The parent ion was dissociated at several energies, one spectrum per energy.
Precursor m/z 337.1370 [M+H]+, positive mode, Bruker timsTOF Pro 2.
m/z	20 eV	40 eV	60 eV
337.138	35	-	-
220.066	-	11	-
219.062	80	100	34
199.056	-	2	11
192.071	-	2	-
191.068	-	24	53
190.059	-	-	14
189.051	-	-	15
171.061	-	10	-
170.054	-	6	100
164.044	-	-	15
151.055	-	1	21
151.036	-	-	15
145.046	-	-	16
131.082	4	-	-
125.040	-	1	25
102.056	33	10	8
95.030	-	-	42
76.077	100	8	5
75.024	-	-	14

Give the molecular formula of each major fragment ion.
219.062 C13H9F2O+; 191.068 C12H9F2+; 190.059 C12H8F2+; 189.051 C12H7F2+; 102.056 C4H8NO2+; 76.077 C3H10NO+
Composition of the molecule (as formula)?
C17H18F2N2O3
Best-matching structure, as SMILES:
CN(CCO)C(=O)NCc1ccc(Oc2ccccc2F)c(F)c1
